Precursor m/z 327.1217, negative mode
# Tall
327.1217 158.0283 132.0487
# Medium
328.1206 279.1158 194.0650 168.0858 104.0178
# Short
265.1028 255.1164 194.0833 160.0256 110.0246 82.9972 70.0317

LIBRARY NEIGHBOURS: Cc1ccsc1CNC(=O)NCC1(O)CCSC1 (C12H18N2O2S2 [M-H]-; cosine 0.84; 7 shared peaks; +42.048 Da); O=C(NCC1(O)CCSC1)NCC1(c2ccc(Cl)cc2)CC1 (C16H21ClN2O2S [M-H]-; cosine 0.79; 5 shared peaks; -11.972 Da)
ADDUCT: [M-H]-
FORMULA: C15H24N2O2S2
PRECURSOR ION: C15H23N2O2S2-
FRAGMENTS: 168.0858 C9H14NS-, 158.0283 C6H8NO2S-, 132.0487 C5H10NOS-
NAME: 3-[(3-hydroxythiolan-3-yl)methyl]-1-[3-methyl-1-(thiophen-2-yl)butyl]urea
SMILES: CC(C)CC(NC(=O)NCC1(O)CCSC1)c1cccs1
INSTRUMENT: Bruker timsTOF Pro 2
COLLISION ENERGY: 20 eV
CCS: 179.6
